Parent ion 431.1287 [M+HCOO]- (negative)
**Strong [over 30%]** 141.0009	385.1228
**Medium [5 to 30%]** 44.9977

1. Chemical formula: C20H22N2O4S
2. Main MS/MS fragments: 385.1228 C20H21N2O4S-; 141.0009 C6H5O2S-
3. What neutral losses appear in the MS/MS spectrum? CH2O2 (formic acid from the adduct) to 385.1228
4. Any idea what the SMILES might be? CN(C)C(=O)c1cccc(C(=O)NC2CC(S(=O)(=O)c3ccccc3)C2)c1
5. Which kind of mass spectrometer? Orbitrap ID-X
6. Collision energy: 20% (normalized)
